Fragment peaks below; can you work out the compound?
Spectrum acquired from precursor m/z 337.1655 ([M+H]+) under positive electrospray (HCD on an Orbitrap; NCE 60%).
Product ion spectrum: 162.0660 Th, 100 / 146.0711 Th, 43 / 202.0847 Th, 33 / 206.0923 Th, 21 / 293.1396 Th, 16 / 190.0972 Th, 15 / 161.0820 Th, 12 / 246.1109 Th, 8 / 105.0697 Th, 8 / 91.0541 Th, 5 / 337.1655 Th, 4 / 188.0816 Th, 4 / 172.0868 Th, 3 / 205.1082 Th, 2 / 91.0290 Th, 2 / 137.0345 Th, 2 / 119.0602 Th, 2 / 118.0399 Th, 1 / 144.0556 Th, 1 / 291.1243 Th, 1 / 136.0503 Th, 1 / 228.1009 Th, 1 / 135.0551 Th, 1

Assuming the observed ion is [M+H]+, M is 337.1655 - 1.0073 = 336.1582 Da.
Within 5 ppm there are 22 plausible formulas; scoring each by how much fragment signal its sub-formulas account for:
C19H20N4O2 -1.2 ppm, 100%
C14H21ClN8 +1.3 ppm, 48%
C12H17FN10O +3.4 ppm, 88%
C16H21FN4O3 -4.6 ppm, 94%
Chosen: C19H20N4O2. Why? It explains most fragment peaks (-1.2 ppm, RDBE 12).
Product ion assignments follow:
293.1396 C17H17N4O+, loss of C2H4O
202.0847 C10H10N4O+, loss of C9H11O
162.0660 C8H8N3O+, loss of C11H13NO
161.0820 C8H9N4+, loss of C11H12O2
146.0711 C8H8N3+, loss of C11H13NO2
Cleaved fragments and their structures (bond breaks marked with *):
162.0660 *Cc1nc(-c2ccnc(*)c2)no1
The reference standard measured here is 4-{4-[5-(2-PHENYLETHYL)-1,2,4-OXADIAZOL-3-YL]PYRIDIN-2-YL}MORPHOLINE, C19H20N4O2, c1ccc(CCc2nc(-c3ccnc(N4CCOCC4)c3)no2)cc1.
